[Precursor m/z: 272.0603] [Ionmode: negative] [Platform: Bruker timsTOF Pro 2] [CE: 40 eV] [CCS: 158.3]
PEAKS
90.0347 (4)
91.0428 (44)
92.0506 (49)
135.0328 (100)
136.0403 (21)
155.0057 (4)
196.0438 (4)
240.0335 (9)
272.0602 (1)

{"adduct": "[M-H]-", "formula": "C11H15NO5S", "smiles": "COC(C)CS(=O)(=O)Nc1ccc(C(=O)O)cc1", "name": "4-(2-methoxypropanesulfonamido)benzoic acid"}
